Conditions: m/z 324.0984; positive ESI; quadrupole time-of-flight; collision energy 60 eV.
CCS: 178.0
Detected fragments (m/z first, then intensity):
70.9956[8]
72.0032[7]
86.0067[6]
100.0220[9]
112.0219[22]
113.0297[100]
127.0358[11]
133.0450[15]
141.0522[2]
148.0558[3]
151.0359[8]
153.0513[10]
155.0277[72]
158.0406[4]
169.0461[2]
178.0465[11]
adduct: [M+H]+
fragments: 155.0277 C6H7N2OS+; 133.0450 C9H6F+; 127.0358 C7H5F2+; 113.0297 C5H7NS+; 112.0219 C5H6NS+
formula: C15H15F2N3OS
rdbe: 9
groups: urea; benzene ring; thiazole; aryl fluoride
smiles: Cc1ncc(CNC(=O)N2CCc3c(F)ccc(F)c3C2)s1
